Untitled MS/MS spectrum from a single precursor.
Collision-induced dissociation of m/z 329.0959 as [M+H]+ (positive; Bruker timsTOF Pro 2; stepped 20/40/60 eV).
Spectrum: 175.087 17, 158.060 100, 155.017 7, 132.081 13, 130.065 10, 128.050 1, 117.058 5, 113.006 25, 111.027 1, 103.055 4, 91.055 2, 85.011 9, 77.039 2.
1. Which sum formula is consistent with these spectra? C17H16N2O3S
2. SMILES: Cn1cc(C(=O)NC(CC(=O)O)c2cccs2)c2ccccc21
3. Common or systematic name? 3-[(1-methyl-1H-indol-3-yl)formamido]-3-(thiophen-2-yl)propanoic acid
